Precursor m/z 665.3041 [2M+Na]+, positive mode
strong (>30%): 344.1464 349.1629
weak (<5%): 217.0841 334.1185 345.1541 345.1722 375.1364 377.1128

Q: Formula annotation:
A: C17H23NO5
Q: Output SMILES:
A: CC(C)Oc1ccccc1CC(=O)N1CCC(O)(C(=O)O)CC1
Q: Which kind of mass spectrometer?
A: Bruker timsTOF Pro 2
Q: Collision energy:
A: 40 eV
Q: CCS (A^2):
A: 253.1
